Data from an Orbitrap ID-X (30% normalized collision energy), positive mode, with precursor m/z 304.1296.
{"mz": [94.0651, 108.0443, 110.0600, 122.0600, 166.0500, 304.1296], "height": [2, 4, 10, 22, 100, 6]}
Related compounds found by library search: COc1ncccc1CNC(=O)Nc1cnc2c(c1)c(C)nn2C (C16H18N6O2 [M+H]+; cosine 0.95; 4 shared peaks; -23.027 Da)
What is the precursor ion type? [M+H]+
Suggest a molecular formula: C15H17N3O4
Which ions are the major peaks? 166.0500 C8H8NO3+; 122.0600 C7H8NO+; 110.0600 C6H8NO+; 108.0443 C6H6NO+
Please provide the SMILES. COc1ccc(C(=O)NCc2cccnc2OC)c(OC)n1
What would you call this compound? 2,6-DIMETHOXY-N-[(2-METHOXYPYRIDIN-3-YL)METHYL]PYRIDINE-3-CARBOXAMIDE
